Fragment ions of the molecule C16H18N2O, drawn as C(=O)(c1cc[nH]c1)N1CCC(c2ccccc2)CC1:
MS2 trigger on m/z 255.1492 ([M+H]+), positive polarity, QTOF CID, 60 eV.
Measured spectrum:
(91.055 100) = C7H7+
(94.029 72) = C5H4NO+
(115.055 40) = C9H7+
(117.070 17) = C9H9+
(129.070 16) = C10H9+
(128.063 13) = C10H8+
(105.070 11) = C8H9+
(103.055 9) = C8H7+
(77.039 8) = C6H5+
(66.035 4) = C4H4N+
(127.055 4) = C10H7+
(65.040 3) = C5H5+
(79.055 3) = C6H7+
